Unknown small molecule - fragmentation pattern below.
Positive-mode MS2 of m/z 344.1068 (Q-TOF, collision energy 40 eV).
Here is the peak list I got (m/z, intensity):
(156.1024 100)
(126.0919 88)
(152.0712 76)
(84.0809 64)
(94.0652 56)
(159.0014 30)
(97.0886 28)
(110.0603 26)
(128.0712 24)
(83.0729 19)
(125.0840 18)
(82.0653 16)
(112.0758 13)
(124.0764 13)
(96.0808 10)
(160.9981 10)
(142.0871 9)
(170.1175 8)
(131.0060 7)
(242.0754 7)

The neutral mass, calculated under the [M+H]+ assumption, is 344.1068 - 1.0073 = 343.0995 Da.
Formula: C16H19ClFNO4, +2.5 ppm, RDBE 7 (one of 77 candidates at 10 ppm).
Given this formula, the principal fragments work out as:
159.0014 C7H5ClFO+, loss of C9H15NO3
156.1024 C8H14NO2+, loss of C8H6ClFO2
128.0712 C6H10NO2+, loss of C10H10ClFO2
126.0919 C7H12NO+, loss of C9H8ClFO3
110.0603 C6H8NO+, loss of C10H12ClFO3
97.0886 C6H11N+, loss of C10H9ClFO4
94.0652 C6H8N+, loss of C10H12ClFO4
84.0809 C5H10N+, loss of C11H10ClFO4; tetrahydropyridinium (piperidine type)
83.0729 C5H9N+, loss of C11H11ClFO4
Candidate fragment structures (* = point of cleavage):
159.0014 *COc1ccc(F)cc1Cl
156.1024 *N1CCCC(C(=O)OCC)C1
128.0712 *OC(=O)C1CCCN(*)C1
126.0919 *CC(=O)N1CCCC(*)C1
Best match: CCOC(=O)C1CCCN(C(=O)COc2ccc(F)cc2Cl)C1 [C16H19ClFNO4]
